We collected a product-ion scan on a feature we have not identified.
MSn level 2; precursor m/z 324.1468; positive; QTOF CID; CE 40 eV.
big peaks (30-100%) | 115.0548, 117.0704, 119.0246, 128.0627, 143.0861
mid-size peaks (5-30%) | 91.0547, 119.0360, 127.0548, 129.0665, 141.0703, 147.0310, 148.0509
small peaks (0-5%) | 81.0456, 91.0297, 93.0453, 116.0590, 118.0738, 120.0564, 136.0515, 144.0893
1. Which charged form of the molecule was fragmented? [M+H]+
2. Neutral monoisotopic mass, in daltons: 323.1382
3. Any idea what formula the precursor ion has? C17H18N5O2+
4. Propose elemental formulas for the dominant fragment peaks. 143.0861 C11H11+, 128.0627 C10H8+, 117.0704 C9H9+
5. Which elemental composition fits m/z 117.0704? C9H9+
6. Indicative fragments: 91.0547 = benzyl/tropylium
7. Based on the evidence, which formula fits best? C17H17N5O2
8. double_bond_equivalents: 12
9. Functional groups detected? amide, benzene ring, pyridine
10. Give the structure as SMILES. O=C(NCC1CCC(c2ccccc2)O1)c1ccc2[nH]nnc2n1
